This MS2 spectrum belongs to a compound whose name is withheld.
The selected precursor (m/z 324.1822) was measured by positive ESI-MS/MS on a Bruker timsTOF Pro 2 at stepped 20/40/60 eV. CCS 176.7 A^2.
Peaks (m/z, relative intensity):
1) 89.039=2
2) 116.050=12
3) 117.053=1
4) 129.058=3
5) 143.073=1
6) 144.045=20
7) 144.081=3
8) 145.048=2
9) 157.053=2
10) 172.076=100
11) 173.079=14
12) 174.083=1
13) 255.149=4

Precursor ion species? [M+H]+
Determine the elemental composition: C18H21N5O
Structure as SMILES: n1(CC2CCCN2C(=O)c2cn(CC)c3ccccc23)ccnn1
